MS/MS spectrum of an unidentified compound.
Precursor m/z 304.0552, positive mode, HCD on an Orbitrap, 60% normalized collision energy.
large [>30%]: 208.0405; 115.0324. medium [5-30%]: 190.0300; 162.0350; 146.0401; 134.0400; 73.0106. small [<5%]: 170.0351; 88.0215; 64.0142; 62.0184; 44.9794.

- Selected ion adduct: [M+H]+
- Determine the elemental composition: C14H10FN3O2S
- SMILES: Cc1cnc(NC(=O)c2c[nH]c3c(F)cccc3c2=O)s1
